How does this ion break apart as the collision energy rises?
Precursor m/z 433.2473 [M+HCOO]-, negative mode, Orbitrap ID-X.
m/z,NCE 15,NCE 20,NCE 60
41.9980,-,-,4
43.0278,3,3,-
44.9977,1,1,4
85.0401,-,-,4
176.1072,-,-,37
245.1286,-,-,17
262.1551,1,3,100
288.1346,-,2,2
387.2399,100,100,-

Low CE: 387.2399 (C21H31N4O3-) most intense. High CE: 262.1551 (C14H20N3O2-) most intense.
1. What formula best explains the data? C21H32N4O3
2. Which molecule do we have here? N-(2-(3-cyclohexylureido)ethyl)-4-pivalamidobenzamide
3. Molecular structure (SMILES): CC(C)(C)C(=O)Nc1ccc(C(=O)NCCNC(=O)NC2CCCCC2)cc1
